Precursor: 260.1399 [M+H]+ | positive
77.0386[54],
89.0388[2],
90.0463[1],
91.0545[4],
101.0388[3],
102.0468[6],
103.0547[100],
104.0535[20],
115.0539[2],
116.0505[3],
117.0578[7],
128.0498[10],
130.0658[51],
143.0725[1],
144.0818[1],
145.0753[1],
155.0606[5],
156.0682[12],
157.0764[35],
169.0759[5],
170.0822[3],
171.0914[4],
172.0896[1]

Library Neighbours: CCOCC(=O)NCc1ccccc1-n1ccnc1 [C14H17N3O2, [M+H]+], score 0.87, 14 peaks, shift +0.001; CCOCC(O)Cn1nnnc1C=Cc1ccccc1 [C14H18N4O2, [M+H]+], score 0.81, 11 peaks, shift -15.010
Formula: C14H17N3O2
Fragments: 169.0759 C11H9N2+, 157.0764 C10H9N2+, 156.0682 C10H8N2+, 155.0606 C10H7N2+, 130.0658 C9H8N+, 128.0498 C9H6N+, 117.0578 C8H7N+, 77.0386 C6H5+
Smiles: COCC(=O)NCc1ccccc1-n1ccnc1C
Name: 2-methoxy-N-{[2-(2-methyl-1H-imidazol-1-yl)phenyl]methyl}acetamide
Instrument: Bruker timsTOF Pro 2
Collision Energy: 60 eV
Ccs: 157.2
